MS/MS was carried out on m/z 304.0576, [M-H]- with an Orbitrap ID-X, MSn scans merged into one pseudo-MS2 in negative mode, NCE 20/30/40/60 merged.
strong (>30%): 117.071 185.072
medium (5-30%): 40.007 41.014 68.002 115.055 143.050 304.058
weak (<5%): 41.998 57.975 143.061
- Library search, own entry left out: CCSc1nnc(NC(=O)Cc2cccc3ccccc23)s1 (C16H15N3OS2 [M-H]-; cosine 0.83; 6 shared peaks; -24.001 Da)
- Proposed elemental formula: C14H15N3OS2
- Double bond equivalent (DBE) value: 9
- Substructures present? amide, thioether, benzene ring
- Propose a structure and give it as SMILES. c1cccc(C2CC2C(=O)Nc2nnc(SCC)s2)c1
- Exam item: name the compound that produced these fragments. N-[5-(ethylsulfanyl)-1,3,4-thiadiazol-2-yl]-2-phenylcyclopropanecarboxamide
